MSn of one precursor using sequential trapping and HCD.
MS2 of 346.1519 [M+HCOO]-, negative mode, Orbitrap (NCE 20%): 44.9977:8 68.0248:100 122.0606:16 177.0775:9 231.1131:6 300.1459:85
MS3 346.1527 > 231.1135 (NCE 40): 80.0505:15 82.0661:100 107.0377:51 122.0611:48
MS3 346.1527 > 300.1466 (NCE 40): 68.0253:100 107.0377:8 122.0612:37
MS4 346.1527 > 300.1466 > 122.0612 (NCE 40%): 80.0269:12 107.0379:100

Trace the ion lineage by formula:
C16H20N5O4- -(C3H5N3O2)-> C13H15N2O2-
C16H20N5O4- -(CH2O2)-> C15H18N5O2- -(C8H10N4O)-> C7H8NO-
Chemical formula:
C15H19N5O2
Candidate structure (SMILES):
COc1cccc(NC(=O)N2CCCC2Cn2cncn2)c1
